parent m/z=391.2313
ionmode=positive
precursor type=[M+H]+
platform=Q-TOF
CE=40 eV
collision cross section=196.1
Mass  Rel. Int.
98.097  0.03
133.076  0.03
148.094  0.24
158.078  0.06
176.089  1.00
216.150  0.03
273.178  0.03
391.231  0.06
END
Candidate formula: C21H28F2N4O. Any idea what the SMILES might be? O=C(C1CCN(CC(F)F)CC1)N1CCCC(Cn2cnc3ccccc32)C1.
